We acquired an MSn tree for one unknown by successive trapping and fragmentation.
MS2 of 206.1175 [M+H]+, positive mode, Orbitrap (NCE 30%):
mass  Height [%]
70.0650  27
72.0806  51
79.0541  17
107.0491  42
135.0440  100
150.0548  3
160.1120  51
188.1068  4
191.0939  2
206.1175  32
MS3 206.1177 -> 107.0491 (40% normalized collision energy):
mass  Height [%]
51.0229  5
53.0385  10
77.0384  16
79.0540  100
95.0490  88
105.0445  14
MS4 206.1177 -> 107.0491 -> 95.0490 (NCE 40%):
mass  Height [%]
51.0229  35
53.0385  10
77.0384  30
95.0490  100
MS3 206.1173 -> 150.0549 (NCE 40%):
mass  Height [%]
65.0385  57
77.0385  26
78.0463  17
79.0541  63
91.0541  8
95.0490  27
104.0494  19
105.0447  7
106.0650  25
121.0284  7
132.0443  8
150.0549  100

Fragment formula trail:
C12H16NO2+ -(C5H9NO)-> C7H7O+ -(C)-> C6H7O+
C12H16NO2+ -(C4H8)-> C8H8NO2+
Formula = C12H15NO2
Smiles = O=C(O)C(c1ccccc1)N1CCCC1
